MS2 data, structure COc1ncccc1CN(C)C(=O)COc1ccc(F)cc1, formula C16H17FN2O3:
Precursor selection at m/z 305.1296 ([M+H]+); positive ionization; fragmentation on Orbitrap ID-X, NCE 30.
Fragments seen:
M/Z	I
122.060	100
110.060	24
305.129	22
163.086	16
108.044	11
123.068	10
94.065	8
151.086	7
137.071	6
213.066	5
165.102	4
150.055	3
149.047	3
92.049	3
125.040	3
